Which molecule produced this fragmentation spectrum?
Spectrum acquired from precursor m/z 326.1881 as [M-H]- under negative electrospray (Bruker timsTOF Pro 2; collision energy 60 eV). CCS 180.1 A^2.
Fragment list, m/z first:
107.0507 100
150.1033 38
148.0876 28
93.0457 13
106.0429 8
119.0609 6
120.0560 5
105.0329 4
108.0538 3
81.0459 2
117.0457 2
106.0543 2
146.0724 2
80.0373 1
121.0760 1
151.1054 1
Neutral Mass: 327.1947
Formula: C19H25N3O2
Rdbe: 9
Groups: amide, benzene ring, piperidine, imidazole
Smiles: CCC(Oc1ccccc1C)C(=O)N1CCCC(c2ncc[nH]2)C1
